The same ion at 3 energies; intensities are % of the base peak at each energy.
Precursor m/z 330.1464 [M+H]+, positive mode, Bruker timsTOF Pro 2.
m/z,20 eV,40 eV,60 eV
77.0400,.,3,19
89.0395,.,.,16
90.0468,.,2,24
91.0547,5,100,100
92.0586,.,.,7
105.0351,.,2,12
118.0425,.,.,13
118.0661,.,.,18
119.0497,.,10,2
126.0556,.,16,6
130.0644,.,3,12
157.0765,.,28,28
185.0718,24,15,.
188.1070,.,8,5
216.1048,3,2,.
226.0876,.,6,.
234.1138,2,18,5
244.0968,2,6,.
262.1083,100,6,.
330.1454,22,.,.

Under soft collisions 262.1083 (C14H16NO4+) leads; under hard collisions 91.0547 (C7H7+) leads.
1. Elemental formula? C17H19N3O4
2. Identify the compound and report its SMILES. O=C(c1ccc(Cn2cccn2)cc1)N1CCC(O)(C(=O)O)CC1
